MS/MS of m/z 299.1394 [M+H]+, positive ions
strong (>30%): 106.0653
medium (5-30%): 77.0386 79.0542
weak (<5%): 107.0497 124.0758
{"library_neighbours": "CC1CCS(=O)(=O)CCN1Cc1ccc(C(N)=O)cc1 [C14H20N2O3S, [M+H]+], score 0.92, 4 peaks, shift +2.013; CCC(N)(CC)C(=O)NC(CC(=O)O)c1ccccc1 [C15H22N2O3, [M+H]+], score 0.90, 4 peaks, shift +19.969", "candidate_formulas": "C8H20FN6O3P (+0.9 ppm), C17H18N2O3 (+1.3 ppm), C17H21ClF2 (+7.2 ppm); 33 CHNOPSFCl formulas within 10 ppm", "formula": "C17H18N2O3", "precursor_ion": "C17H19N2O3+", "smiles": "CC(=O)Nc1ccc(CC(=O)Nc2ccc(C)cc2O)cc1", "name": "2-(4-acetamidophenyl)-N-(2-hydroxy-4-methylphenyl)acetamide", "instrument": "Bruker timsTOF Pro 2", "collision_energy": "60 eV", "ccs": "174.8"}
